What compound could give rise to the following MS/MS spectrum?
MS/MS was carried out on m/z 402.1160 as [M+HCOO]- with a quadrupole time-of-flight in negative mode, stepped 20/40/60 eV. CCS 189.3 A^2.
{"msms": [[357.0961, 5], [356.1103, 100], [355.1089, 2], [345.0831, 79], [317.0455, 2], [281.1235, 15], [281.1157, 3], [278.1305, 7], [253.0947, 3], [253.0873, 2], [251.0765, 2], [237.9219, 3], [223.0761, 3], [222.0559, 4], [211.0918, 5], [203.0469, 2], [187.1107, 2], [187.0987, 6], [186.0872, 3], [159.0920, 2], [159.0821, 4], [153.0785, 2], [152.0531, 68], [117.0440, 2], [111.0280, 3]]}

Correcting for [M+HCOO]-, the parent compound comes out at 402.1160 - 44.9982 = 357.1178 Da.
Considering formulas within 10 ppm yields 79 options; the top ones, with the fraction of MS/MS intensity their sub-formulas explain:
C20H17F2NO3 +0.4 ppm, 97%
C15H23N3O3S2 -0.8 ppm, 96%
C16H16FN7S +1.7 ppm, 98%
C15H15N7O4 -2.1 ppm, 98%
C14H18F2N5O2P +3.3 ppm, 97%
Fragment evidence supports C15H23N3O3S2 and C15H15N7O4 equally; accepted formula C15H23N3O3S2 at -0.8 ppm with RDBE 6.
The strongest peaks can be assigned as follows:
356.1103 C15H22N3O3S2-, loss of formic acid from the adduct (CH2O2)
278.1305 C14H20N3OS-, loss of C2H4O4S
211.0918 C10H15N2OS-, loss of C6H9NO4S
152.0531 C8H10NS-, loss of C8H14N2O5S
111.0280 C6H7S-, loss of C10H17N3O5S
Likely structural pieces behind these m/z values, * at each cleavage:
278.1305 *N1CCCC1CNC(=O)N1CCCC1c1cccs1
211.0918 *CNC(=O)N1CCCC1c1cccs1
152.0531 *N1CCCC1c1cccs1
111.0280 *CC(*)c1cccs1
So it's CS(=O)(=O)N1CCCC1CNC(=O)N1CCCC1c1cccs1, which fits C15H23N3O3S2.
